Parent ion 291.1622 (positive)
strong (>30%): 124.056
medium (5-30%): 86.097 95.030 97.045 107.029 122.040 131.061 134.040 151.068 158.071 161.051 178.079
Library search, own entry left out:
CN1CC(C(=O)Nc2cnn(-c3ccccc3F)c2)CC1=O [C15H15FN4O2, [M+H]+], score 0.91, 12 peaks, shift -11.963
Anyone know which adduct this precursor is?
[M+H]+
Possible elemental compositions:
C14H26O4S (-0.9 ppm), C7H21ClF2N8 (+1.2 ppm), C15H19FN4O (+2.2 ppm); 17 CHNOPSFCl formulas within 10 ppm
What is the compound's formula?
C15H19FN4O
Peak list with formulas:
161.051 C9H6FN2+; 95.030 C6H4F+; 86.097 C5H12N+
Key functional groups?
amide, tertiary amine, benzene ring, pyrazole, aryl fluoride
Best-matching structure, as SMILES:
CC(C)N(C)CC(=O)Nc1cnn(-c2ccccc2F)c1
Structure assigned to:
N-[1-(2-fluorophenyl)-1H-pyrazol-4-yl]-2-[methyl(propan-2-yl)amino]acetamide
Instrument:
Bruker timsTOF Pro 2
Which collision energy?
60 eV
CCS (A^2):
171.6
